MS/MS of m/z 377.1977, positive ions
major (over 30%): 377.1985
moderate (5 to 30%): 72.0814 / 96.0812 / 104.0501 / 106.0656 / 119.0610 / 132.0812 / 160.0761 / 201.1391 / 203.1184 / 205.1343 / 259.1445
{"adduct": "[M+H]+", "formula": "C22H24N4O2", "rdbe": "13", "name": "3-(1H-1,3-benzodiazol-1-yl)-N-ethyl-N-(2-oxo-1-phenylpyrrolidin-3-yl)propanamide", "smiles": "CCN(C(=O)CCn1cnc2ccccc21)C1CCN(c2ccccc2)C1=O", "instrument": "Bruker timsTOF Pro 2", "collision_energy": "20/40/60 eV combined", "ccs": "183.5"}
